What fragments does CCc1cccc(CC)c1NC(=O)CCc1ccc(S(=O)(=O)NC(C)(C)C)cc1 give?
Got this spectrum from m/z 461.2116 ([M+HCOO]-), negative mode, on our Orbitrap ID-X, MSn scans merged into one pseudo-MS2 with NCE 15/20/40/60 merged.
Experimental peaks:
- +++ > 30 %: 415.206
- ++ 5–30 %: 135.035 [C4H9NO2S-],136.043 [C4H10NO2S-],148.112 [C10H14N-],238.090 [C12H16NO2S-],266.085 [C13H16NO3S-]
- + ≤ 5 %: 44.998,63.962 [O2S-],120.012 [C3H6NO2S-],168.024 [C8H8O2S-],176.144 [C12H18N-],194.003 [C9H6O3S-],212.074 [C10H14NO2S-],226.090 [C11H16NO2S-],240.105 [C12H18NO2S-],279.162
